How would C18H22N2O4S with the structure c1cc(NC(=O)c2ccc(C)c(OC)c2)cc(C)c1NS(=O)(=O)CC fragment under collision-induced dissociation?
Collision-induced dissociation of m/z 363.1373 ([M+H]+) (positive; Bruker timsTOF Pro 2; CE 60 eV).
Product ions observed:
+++, >30%: 91.055 [C7H7+], 121.065 [C8H9O+], 149.061 [C9H9O2+]
++, 5-30%: 77.038 [C6H5+], 94.066, 105.034 [C7H5O+], 106.042 [C7H6O+], 121.076 [C7H9N2+]
+, <5%: 78.047 [C6H6+], 93.070 [C7H9+], 103.055 [C8H7+], 199.100
